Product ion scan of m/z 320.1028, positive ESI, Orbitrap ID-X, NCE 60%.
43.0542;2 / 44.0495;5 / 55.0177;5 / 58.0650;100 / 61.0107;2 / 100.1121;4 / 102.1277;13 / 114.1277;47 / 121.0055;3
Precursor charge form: [M+H]+
Predicted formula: C9H23NO7P2
Fragment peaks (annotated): 114.1277 C7H16N+; 102.1277 C6H16N+; 100.1121 C6H14N+; 58.0650 C3H8N+; 44.0495 C2H6N+
What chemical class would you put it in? Organic acids and derivatives > Organic phosphonic acids and derivatives > Bisphosphonates
Give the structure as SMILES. CCCCCN(C)CCC(O)(P(=O)(O)O)P(=O)(O)O
So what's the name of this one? Ibandronic Acid
